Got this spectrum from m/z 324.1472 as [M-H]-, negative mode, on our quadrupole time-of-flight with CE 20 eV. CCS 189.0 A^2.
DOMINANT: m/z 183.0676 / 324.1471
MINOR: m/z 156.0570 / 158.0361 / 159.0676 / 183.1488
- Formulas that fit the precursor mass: C17H19N5O2 (+1.9 ppm), C17H27NOS2 (+3.3 ppm), C12H20ClN9 (+4.5 ppm), C12H19F4N5O (+5.9 ppm), C11H24ClN5O4 (+8.6 ppm); 30 CHNOPSFCl formulas within 10 ppm
- Formula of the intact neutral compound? C17H19N5O2
- What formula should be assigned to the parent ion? C17H18N5O2-
- Structure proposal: CCC(CC)c1cc(C(=O)Nc2cccc(-n3cnnc3)c2)on1
